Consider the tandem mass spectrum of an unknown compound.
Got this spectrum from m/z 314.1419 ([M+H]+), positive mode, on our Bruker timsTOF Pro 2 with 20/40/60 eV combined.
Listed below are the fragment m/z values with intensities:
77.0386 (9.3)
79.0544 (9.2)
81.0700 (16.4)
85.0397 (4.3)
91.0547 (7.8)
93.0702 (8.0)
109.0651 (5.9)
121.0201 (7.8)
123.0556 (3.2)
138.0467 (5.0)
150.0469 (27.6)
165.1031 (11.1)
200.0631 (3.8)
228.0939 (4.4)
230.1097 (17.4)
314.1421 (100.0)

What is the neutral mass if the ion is [M+H]+? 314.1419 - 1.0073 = 313.1346 Da.
Candidates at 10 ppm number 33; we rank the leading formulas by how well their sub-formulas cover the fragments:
C16H16FN5O +2.3 ppm, 100%
C11H19N7O2S +8.1 ppm, 96%
C19H15N5 +6.0 ppm, 94%
With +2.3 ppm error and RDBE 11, C16H16FN5O fits the fragments better than the alternatives.
Fragment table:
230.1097 C13H13FN3+, loss of C3H4N2O
165.1031 C9H13N2O+, loss of C7H4FN3
150.0469 C7H5FN3+, loss of C9H12N2O
93.0702 C7H9+, loss of C9H8FN5O
91.0547 C7H7+, loss of C9H10FN5O
81.0700 C6H9+, loss of C10H8FN5O
79.0544 C6H7+, loss of C10H10FN5O
Matched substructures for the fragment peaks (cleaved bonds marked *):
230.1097 *C12CCCC1CN(c1ncc(C#N)cc1F)C2
Assigned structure Cc1noc(C23CCCC2CN(c2ncc(C#N)cc2F)C3)n1; molecular formula C16H16FN5O.
